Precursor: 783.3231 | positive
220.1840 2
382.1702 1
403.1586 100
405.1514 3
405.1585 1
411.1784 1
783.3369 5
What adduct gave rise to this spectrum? [2M+Na]+
Give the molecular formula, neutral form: C21H24N4OS
Formula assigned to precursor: C42H48N8NaO2S2+
Instrument: Bruker timsTOF Pro 2
Which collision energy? 20 eV
Collision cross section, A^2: 284.7
